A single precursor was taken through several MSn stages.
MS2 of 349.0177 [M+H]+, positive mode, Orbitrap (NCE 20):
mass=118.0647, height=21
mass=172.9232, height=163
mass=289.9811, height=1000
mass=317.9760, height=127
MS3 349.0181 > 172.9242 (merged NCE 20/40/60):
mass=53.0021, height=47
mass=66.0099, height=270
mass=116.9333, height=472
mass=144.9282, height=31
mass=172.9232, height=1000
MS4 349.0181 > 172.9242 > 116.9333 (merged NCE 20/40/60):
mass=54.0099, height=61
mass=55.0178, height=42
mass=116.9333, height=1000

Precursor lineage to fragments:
C15H14BrN2O3+ -(C10H12N2O)-> C5H2BrO2+ -(C2O2)-> C3H2Br+
Give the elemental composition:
C15H13BrN2O3
Report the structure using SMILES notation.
CNC(=O)C1Cc2ccccc2N1C(=O)c1ccc(Br)o1
